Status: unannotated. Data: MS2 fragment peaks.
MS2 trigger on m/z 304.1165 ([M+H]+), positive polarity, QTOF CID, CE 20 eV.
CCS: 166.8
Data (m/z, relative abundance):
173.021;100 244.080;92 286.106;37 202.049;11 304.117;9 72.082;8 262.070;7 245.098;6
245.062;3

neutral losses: H2O (water) to 286.106, C3H6 (propene) to 262.070
formula: C14H16F3NO3
groups: carboxylic acid, amide, benzene ring, trifluoromethyl
smiles: CC(C)N(CCC(=O)O)C(=O)c1ccc(C(F)(F)F)cc1
